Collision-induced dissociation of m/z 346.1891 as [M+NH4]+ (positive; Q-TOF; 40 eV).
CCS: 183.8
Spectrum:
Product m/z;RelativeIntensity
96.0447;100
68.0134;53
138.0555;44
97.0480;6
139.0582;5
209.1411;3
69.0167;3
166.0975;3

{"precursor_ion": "C14H28N5O3S+", "formula": "C14H24N4O3S", "smiles": "CCn1cc(S(=O)(=O)NC2CCOCC2N2CCCC2)cn1"}
